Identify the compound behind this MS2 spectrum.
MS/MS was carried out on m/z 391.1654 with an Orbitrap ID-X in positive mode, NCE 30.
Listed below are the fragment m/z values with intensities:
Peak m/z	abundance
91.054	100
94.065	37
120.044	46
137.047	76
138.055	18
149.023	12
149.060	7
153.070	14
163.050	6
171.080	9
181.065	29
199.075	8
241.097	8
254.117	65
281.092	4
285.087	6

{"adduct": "[M+H]+", "neutral_mass": "390.1580", "precursor_ion": "C23H23N2O4+", "fragments": "254.117 C16H16NO2+; 137.047 C7H7NO2+; 120.044 C7H6NO+; 94.065 C6H8N+; 91.054 C7H7+", "diagnostic_ions": "91.054 = benzyl/tropylium", "formula": "C23H22N2O4", "rdbe": "14", "groups": "carboxylic acid, aniline nitrogen, benzene ring", "smiles": "O(CC)c1cc(C=NNc2ccccc2C(=O)O)ccc1OCc1ccccc1"}
